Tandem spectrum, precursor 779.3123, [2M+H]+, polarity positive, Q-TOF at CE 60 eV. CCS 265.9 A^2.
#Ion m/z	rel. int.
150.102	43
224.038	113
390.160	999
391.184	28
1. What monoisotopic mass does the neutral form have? 389.1522
2. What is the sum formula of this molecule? C18H23N5O3S
3. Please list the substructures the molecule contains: amide, aniline nitrogen, sulfonamide, benzene ring
4. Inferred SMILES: O=C(NCc1nnc2n1CCCCC2)c1cccc(N2CCCS2(=O)=O)c1
